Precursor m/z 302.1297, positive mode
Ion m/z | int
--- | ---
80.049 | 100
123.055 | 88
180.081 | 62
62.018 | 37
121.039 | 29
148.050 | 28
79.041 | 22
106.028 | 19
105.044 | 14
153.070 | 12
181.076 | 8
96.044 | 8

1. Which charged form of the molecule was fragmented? [M+H]+
2. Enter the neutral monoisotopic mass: 301.1215
3. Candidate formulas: C9H24N3O4PS (-0.3 ppm), C10H24ClN3O3S (-0.9 ppm), C19H15N3O (+3.0 ppm); 19 CHNOPSFCl formulas within 5 ppm
4. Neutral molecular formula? C19H15N3O
5. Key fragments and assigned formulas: 180.081 C13H10N+; 123.055 C6H7N2O+; 80.049 C5H6N+
6. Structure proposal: O=C(NN=Cc1ccc2c3c(cccc13)CC2)c1cccnc1
7. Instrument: Orbitrap ID-X
8. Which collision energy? NCE 45%
